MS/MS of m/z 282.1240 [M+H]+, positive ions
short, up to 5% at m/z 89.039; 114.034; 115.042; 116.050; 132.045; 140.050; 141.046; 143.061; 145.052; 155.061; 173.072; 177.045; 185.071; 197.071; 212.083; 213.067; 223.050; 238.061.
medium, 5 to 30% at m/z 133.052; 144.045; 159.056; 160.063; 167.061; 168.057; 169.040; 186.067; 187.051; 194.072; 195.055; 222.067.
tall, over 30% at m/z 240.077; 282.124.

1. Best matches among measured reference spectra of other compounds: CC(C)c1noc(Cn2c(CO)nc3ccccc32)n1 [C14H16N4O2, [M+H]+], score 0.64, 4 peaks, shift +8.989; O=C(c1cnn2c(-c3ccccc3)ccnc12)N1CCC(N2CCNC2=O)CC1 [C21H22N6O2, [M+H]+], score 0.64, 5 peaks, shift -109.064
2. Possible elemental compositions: C16H15N3O2 (+1.1 ppm), C11H18F3N3S (-2.2 ppm), C15H20ClNO2 (-5.5 ppm), C14H14F3N3 (+9.8 ppm); 23 CHNOPSFCl formulas within 10 ppm
3. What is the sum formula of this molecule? C16H15N3O2
4. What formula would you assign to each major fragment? 240.077 C13H10N3O2+, 194.072 C12H8N3+, 187.051 C10H7N2O2+
5. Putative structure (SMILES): CC1CC(C#N)(C(=O)Nc2ccc3cc[nH]c(=O)c3c2)C1
6. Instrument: Bruker timsTOF Pro 2
7. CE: 20/40/60 eV combined
8. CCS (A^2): 174.1
